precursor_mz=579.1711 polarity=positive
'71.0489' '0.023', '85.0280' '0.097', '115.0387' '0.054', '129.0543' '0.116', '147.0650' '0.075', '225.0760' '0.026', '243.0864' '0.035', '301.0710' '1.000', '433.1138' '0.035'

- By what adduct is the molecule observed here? [M+H]+
- Mass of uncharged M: 578.1636
- Formula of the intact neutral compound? C27H30O14
- Top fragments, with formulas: 433.1138 C21H21O10+; 301.0710 C16H13O6+; 243.0864 C11H15O6+; 147.0650 C6H11O4+; 129.0543 C6H9O3+; 115.0387 C5H7O3+; 85.0280 C4H5O2+
- Which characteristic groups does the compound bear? phenol, alcohol, methoxy, glycoside, benzene ring
- Candidate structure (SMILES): COc1cc(O)c2c(=O)c(OC3OC(CO)C(O)C3OC3OC(C)C(O)C(O)C3O)c(-c3ccc(O)cc3)oc2c1
- MS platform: Orbitrap ID-X
- Which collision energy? NCE 15
